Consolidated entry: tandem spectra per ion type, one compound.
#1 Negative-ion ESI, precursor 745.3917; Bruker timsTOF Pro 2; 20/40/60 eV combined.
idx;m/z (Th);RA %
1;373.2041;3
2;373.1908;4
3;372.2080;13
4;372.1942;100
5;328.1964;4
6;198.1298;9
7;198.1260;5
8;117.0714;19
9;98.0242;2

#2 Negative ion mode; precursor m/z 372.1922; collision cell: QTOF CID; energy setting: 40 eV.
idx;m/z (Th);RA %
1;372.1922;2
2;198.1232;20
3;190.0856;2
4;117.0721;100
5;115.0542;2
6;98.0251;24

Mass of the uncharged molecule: 373.1995 from 745.3917 as [2M-H]-, 373.1995 from 372.1922 as [M-H]-.
Question: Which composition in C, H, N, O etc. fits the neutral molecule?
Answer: C20H27N3O4
Question: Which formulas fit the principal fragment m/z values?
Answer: from the [M-H]- precursor, 198.1232 C9H16N3O2-; 117.0721 C9H9-; 98.0251 C4H4NO2-
Question: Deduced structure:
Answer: CN(C)CCN1CC(C(=O)N2CC(C(=O)O)C(c3ccccc3)C2)CC1=O
